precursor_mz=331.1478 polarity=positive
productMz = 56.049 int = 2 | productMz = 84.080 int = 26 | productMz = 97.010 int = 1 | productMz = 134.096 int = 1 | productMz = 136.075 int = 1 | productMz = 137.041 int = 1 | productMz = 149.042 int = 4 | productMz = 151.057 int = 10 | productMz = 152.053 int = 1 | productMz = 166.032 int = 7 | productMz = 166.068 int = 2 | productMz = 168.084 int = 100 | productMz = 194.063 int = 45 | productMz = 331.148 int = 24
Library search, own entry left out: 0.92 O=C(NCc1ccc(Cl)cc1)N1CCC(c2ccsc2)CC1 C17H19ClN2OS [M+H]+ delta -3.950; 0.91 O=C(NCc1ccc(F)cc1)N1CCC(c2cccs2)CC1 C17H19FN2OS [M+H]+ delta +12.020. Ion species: [M+H]+. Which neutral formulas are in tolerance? C16H16F2N6 (+0.2 ppm), C12H21F3N2O5 (+0.8 ppm), C18H22N2O2S (+1.0 ppm), C11H22N8S2 (-1.1 ppm); 30 CHNOPSFCl formulas within 5 ppm. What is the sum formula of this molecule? C18H22N2O2S. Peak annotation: 194.063 C10H12NOS+, 168.084 C9H14NS+, 84.080 C5H10N+. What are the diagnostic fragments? 84.080 = tetrahydropyridinium (piperidine type). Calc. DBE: 9. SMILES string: CCOc1ccc(NC(=O)N2CCC(c3cccs3)CC2)cc1. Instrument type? Orbitrap ID-X. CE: NCE 30%.
